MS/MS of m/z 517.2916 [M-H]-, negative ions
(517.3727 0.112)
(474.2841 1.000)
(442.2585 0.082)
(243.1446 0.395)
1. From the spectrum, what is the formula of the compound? C28H42N2O7
2. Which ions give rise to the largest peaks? 474.2841 C27H40NO6-; 442.2585 C26H36NO5-
3. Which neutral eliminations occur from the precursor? CHNO (isocyanic acid) to 474.2841
4. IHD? 9
5. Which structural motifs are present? lactam; phenol; alcohol; methoxy; carbamate; benzene ring
6. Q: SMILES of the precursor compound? COC1CCC=C(C)C(=O)Nc2cc(O)cc(c2)CC(C)CC(OC)C(O)C(C)C=C(C)C1OC(N)=O
7. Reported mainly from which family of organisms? Streptomycetaceae
8. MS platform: Orbitrap ID-X
9. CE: 20% (normalized)
